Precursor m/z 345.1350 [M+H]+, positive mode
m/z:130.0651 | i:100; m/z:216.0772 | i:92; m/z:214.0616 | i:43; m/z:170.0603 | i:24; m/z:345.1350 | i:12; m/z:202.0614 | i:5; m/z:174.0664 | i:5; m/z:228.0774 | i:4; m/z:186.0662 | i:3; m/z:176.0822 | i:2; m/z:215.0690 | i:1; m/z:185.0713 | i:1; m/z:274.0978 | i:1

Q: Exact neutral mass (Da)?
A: 344.1273
Q: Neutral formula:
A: C20H16N4O2
Q: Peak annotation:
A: 216.0772 C11H10N3O2+; 214.0616 C11H8N3O2+; 130.0651 C9H8N+
Q: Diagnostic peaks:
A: 130.0651 = indolylmethyl (quinolinium)
Q: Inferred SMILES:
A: O=C1NCc2nc3ccccc3c(=O)n2C1Cc1c[nH]c2ccccc12
Q: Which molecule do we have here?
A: Glyantrypine
Q: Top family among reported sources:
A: Trichocomaceae
Q: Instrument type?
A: Orbitrap ID-X
Q: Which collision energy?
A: 30% (normalized)
